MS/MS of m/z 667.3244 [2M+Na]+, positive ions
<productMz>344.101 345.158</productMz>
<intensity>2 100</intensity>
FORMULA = C20H22N2O2
INSTRUMENT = Bruker timsTOF Pro 2
COLLISION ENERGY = 20 eV
CCS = 248.0
